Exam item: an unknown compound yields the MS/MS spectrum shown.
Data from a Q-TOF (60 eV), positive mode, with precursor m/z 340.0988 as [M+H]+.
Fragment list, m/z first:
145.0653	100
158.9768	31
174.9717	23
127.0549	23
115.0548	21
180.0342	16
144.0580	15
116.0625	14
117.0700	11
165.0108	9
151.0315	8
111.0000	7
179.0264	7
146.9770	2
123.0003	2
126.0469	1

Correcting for [M+H]+, the parent compound comes out at 340.0988 - 1.0073 = 339.0915 Da.
Formula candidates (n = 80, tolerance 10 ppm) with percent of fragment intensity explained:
C13H18N5O2PS -1.1 ppm, 100%
C10H16F2N5O4P +2.1 ppm, 100%
C16H19Cl2N3O +3.0 ppm, 100%
Fragment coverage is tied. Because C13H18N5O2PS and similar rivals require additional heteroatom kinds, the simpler C16H19Cl2N3O is chosen (+3.0 ppm; RDBE 8).
Main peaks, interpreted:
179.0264 C10H8ClO+, loss of C6H12ClN3
174.9717 C7H5Cl2O+, loss of C9H15N3
165.0108 C9H6ClO+, loss of C7H14ClN3
158.9768 C7H5Cl2+, loss of C9H15N3O
151.0315 C9H8Cl+, loss of C7H12ClN3O
145.0653 C10H9O+, loss of C6H11Cl2N3
111.0000 C6H4Cl+, loss of C10H16ClN3O
Substructures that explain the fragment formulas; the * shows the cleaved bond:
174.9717 *COc1c(*)ccc(Cl)c1Cl
Candidate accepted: CC(Cn1cccn1)NC1CCCOc2c1ccc(Cl)c2Cl, C16H19Cl2N3O.
Caveat: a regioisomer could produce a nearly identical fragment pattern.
